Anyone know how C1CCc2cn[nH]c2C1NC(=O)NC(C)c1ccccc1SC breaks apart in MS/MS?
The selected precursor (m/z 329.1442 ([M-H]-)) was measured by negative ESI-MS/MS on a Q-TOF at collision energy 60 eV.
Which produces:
81.0470 2
117.0448 14
119.0616 100
134.0717 5
136.0875 53
